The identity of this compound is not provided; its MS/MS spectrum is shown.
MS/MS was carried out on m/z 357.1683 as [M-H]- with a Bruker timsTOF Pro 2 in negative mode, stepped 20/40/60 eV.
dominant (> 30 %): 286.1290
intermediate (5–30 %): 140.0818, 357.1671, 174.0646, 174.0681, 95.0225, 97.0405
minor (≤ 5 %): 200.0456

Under [M-H]-, neutral M equals 357.1683 + 1.0073 = 358.1756 Da.
Candidate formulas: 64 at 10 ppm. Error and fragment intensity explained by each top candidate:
C17H22N6O3 +0.7 ppm, 100%
C12H23ClN10O +3.1 ppm, 100%
C11H23N10O2P +3.5 ppm, 100%
Coverage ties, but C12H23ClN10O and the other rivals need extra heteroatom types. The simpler C17H22N6O3 is right (+0.7 ppm; RDBE 10).
Peak-by-peak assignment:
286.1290 C14H16N5O2-, loss of C3H5NO
200.0456 C10H6N3O2-, loss of C7H15N3O
174.0681 C9H8N3O-, loss of C8H13N3O2
140.0818 C6H10N3O-, loss of C11H11N3O2
97.0405 C4H5N2O-, loss of C13H16N4O2
Best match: CCNC(=O)N1CCC(NC(=O)CCc2nc(-c3ccccn3)no2)C1 [C17H22N6O3]
